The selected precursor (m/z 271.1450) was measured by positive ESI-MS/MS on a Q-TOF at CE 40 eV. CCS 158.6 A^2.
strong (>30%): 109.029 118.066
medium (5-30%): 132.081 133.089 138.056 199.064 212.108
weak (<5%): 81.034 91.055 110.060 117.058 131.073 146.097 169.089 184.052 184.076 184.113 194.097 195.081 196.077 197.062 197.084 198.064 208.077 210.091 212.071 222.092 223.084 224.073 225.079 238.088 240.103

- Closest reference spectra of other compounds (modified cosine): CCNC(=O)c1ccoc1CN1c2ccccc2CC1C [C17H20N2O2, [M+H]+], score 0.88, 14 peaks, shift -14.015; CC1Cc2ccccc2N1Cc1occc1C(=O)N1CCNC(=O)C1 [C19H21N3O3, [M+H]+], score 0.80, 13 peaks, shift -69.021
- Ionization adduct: [M+H]+
- Proposed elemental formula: C16H18N2O2
- Formula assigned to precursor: C16H19N2O2+
- Determine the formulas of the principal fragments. 212.108 C14H14NO+; 199.064 C12H9NO2+; 138.056 C7H8NO2+; 133.089 C9H11N+; 132.081 C9H10N+; 118.066 C8H8N+; 117.058 C8H7N+; 109.029 C6H5O2+
- Give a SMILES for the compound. CNC(=O)c1occc1CN1c2ccccc2CC1C
